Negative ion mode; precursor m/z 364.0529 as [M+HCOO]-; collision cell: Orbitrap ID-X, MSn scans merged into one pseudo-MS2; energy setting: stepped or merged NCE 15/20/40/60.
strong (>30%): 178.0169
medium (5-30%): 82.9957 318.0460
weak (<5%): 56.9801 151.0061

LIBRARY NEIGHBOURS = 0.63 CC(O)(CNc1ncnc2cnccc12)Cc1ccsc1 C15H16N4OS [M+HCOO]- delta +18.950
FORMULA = C15H14ClN3OS
FRAGMENTS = 318.0460 C15H13ClN3OS-; 178.0169 C8H5ClN3-; 82.9957 C4H3S-
SMILES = OC(CCNc1ncnc2ccc(Cl)cc12)c1ccsc1
